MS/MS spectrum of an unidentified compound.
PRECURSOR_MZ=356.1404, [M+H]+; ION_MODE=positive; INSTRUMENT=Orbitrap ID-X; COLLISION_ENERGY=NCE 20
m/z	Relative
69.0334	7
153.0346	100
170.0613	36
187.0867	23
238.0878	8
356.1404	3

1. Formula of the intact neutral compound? C19H18FN3O3
2. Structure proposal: N(CC(C)c1nc(-c2ccccc2)no1)C(=O)c1ccc(OC)cc1F
